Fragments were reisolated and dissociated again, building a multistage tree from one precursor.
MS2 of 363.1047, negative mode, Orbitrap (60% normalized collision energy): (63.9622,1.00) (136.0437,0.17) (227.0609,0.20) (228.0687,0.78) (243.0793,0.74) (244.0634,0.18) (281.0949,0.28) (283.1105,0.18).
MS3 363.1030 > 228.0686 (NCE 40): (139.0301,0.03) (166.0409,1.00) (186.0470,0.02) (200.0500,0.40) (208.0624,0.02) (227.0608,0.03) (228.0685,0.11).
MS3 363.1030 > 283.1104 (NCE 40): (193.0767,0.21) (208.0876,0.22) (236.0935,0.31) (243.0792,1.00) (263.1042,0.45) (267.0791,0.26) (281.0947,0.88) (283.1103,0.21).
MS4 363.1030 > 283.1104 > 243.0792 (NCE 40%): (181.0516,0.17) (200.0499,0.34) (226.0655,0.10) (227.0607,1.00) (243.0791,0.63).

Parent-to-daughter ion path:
C15H16FN6O2S- -(C4H9NO2S)-> C11H7FN5-
Ionized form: [M-H]-. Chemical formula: C15H17FN6O2S. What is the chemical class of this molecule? Bipyridines and oligopyridines. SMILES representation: CC(C)(C)NS(=O)(=O)c1cncc(-c2cc(F)c3nc(N)nn3c2)c1.
